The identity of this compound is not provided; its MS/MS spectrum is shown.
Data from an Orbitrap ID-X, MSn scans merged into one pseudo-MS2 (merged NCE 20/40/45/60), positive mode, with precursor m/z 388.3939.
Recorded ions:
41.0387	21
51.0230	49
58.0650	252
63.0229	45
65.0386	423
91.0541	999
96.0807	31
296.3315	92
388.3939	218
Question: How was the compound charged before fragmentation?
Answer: [M]+
Question: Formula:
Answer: C27H50N+
Question: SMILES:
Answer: CCCCCCCCCCCCCCCCCC[N+](C)(C)Cc1ccccc1
Question: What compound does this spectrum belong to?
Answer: N-Benzyldimethylstearyl ammonium
